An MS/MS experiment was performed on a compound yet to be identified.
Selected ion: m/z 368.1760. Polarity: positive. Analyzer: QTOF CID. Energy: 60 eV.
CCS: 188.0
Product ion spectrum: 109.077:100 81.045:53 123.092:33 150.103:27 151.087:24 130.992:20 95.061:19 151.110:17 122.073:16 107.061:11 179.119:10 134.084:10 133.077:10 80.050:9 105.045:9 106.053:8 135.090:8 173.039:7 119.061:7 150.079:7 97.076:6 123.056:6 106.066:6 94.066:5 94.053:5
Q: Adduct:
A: [M+H]+
Q: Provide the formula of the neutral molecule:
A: C16H25N5O3S
Q: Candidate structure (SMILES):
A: CCn1cc(C2OCCCC2NS(=O)(=O)c2cn(C(C)C)cn2)cn1
